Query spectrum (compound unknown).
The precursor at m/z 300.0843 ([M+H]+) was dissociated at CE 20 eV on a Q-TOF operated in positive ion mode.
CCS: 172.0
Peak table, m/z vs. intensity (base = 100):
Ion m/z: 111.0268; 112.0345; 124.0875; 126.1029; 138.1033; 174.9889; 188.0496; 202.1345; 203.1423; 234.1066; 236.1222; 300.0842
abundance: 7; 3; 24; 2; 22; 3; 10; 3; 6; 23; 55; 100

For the [M+H]+ case the neutral comes to 300.0843 - 1.0073 = 299.0770 Da.
Got 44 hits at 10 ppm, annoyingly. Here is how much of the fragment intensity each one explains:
C9H18FN3O3S2 -1.1 ppm, 45%
C10H11F2N7S +1.8 ppm, 45%
C12H17N3O2S2 +2.7 ppm, 100%
C11H19ClFNO3S +4.0 ppm, 56%
C10H19FNO4PS +4.6 ppm, 56%
Scoring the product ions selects C12H17N3O2S2 (mass error +2.7 ppm, RDBE 6).
Fragment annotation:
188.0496 C6H10N3O2S+, loss of C6H8S
174.9889 C6H7O2S2+, loss of C6H11N3
124.0875 C6H10N3+, loss of C6H8O2S2
112.0345 C6H8S+, loss of C6H10N3O2S
111.0268 C6H7S+, loss of C6H11N3O2S
Identified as Cc1cc(S(=O)(=O)Nc2cc(C(C)C)n[nH]2)sc1C (molecular formula C12H17N3O2S2).
